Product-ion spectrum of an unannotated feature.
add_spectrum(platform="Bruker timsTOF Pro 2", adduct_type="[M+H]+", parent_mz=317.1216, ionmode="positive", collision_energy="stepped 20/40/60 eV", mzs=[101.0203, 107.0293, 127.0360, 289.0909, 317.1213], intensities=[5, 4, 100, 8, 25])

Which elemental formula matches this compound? C16H14F2N4O. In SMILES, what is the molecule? c1cc(CN(c2ncnc3onc(C)c23)C2CC2)c(F)cc1F.
